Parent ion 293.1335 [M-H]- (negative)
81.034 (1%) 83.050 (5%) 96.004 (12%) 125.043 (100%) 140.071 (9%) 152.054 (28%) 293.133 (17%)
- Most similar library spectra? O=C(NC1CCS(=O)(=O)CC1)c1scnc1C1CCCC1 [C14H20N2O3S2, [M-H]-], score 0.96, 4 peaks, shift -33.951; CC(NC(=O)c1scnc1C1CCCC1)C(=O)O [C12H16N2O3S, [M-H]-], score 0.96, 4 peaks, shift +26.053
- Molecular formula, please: C15H22N2O2S
- What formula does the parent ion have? C15H21N2O2S-
- Main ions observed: 152.054 C8H10NS-, 140.071 C7H10NO2-, 96.004 C5H4S-, 83.050 C5H7O-
- What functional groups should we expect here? amide; alcohol; thiazole
- Structure, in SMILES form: N(CC(CO)C1CC1)C(=O)c1scnc1C1CCCC1
- MS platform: Bruker timsTOF Pro 2
- Which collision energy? 20/40/60 eV combined
- Collision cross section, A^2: 174.4
